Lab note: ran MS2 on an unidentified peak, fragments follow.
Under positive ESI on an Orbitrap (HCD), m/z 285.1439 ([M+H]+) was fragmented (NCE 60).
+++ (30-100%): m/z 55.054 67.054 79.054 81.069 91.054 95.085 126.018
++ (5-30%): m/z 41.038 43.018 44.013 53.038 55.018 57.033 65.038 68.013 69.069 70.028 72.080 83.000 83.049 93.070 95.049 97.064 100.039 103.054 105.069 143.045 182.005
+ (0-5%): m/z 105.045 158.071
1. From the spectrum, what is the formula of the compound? C13H20N2O5
2. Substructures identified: amide, alcohol, methoxy
3. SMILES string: COc1cc(C(=O)NC(CCO)C2CCOCC2)on1
